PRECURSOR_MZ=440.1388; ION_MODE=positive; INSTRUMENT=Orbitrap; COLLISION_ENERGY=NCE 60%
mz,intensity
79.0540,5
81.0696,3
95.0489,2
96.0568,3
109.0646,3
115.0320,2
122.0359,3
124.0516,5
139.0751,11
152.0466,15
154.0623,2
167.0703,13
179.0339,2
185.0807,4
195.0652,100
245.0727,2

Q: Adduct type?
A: [M+H]+
Q: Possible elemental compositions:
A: C21H21N5O4S (+0.2 ppm), C16H24F2N3O7P (-1.1 ppm), C17H24ClF2N3O6 (-1.5 ppm), C15H27Cl2N7O2S (-2.0 ppm), C16H22ClN9O2S (+2.2 ppm); 112 CHNOPSFCl formulas within 5 ppm
Q: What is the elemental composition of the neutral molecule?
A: C21H21N5O4S
Q: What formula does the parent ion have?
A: C21H22N5O4S+
Q: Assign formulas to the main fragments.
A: 195.0652 C10H11O4+; 167.0703 C9H11O3+; 152.0466 C8H8O3+; 139.0751 C8H11O2+; 109.0646 C7H9O+; 79.0540 C6H7+
Q: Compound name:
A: N-[4-(3-ethyl[1,2,4]triazolo[3,4-b][1,3,4]thiadiazol-6-yl)phenyl]-3,4,5-trimethoxybenzamide
Q: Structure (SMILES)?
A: CCc1nnc2sc(-c3ccc(NC(=O)c4cc(OC)c(OC)c(OC)c4)cc3)nn12
